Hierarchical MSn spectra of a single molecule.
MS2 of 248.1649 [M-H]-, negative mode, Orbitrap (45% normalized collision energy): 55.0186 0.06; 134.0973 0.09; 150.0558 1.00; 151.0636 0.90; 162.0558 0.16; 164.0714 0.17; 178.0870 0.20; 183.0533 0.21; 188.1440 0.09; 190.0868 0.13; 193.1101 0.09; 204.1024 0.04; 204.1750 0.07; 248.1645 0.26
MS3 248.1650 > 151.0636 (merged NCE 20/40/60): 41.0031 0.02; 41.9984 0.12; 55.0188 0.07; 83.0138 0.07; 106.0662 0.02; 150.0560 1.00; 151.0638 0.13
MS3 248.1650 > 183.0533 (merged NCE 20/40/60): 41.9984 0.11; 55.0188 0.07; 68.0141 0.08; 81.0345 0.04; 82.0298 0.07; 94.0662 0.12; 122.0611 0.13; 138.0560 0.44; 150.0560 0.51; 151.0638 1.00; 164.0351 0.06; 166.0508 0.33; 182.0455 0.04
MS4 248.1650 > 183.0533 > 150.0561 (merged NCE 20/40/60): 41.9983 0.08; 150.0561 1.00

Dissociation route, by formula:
C15H22NO2- -(C7H13)-> C8H9NO2-
Formula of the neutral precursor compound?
C15H23NO2
So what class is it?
Pyridines and derivatives / Methylpyridines
Enter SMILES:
Cc1c(O)[nH]c(CC=C(C)C)c(CCCC)c1=O
Compound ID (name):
5-Butyl-4-hydroxy-3-methyl-6-(3-methylbut-2-enyl)-1H-pyridin-2-one
